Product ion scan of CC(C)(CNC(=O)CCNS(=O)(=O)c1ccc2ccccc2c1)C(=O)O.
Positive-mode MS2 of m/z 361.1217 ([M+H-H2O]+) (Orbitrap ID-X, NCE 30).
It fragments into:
m/z=55.0542 | relInt=0.077 | id=C4H7+
m/z=72.0807 | relInt=0.887 | id=C4H10N+
m/z=73.0647 | relInt=0.043 | id=C4H9O+
m/z=96.0808 | relInt=0.058 | id=C6H10N+
m/z=126.0912 | relInt=0.053 | id=C7H12NO+
m/z=165.0999 | relInt=0.608
m/z=175.0213 | relInt=0.088 | id=C10H7OS+
m/z=191.0162 | relInt=0.654 | id=C10H7O2S+
m/z=220.0429 | relInt=1.000 | id=C11H10NO2S+
m/z=333.1282 | relInt=0.059 | id=C17H21N2O3S+
